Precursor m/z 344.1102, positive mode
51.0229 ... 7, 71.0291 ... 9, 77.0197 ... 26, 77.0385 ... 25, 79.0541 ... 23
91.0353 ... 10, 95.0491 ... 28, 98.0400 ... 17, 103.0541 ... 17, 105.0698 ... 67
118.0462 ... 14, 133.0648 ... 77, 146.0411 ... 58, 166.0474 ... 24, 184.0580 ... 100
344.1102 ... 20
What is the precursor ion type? [M+H]+. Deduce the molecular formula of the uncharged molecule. C16H16F3NO4. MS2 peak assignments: 184.0580 C6H9F3NO2+; 166.0474 C6H7F3NO+; 146.0411 C6H6F2NO+; 133.0648 C9H9O+; 105.0698 C8H9+; 95.0491 C6H7O+; 77.0385 C6H5+; 77.0197 C3H3F2+. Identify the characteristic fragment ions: 77.0385 = phenyl. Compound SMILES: O=C(C1COc2ccccc2C1)N1CCC(C(=O)O)(C(F)(F)F)C1. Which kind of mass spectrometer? Orbitrap ID-X, MSn scans merged into one pseudo-MS2. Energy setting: merged NCE 20/30/40/60.
